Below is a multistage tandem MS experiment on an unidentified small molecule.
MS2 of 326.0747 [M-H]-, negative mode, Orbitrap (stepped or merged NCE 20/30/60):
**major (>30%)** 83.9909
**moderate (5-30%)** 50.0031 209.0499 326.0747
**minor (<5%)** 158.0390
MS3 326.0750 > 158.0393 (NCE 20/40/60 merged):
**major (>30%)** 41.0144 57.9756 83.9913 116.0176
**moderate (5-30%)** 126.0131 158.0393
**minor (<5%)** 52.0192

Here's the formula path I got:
C12H16N5O2S2- -(C7H8N2OS)-> C5H8N3OS-
What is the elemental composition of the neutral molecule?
C12H17N5O2S2
Suggested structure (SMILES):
COCCc1nsc(NC(C)CNC(=O)c2ccsn2)n1
